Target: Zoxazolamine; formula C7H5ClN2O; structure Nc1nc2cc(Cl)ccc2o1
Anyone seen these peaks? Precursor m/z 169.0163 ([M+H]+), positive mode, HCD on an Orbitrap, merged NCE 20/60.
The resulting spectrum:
strong (>30%): 169.017 [C7H6ClN2O+] 98.999
medium (5-30%): 126.994 134.047 [C7H6N2O+] 114.010
weak (<5%): 109.015 72.984
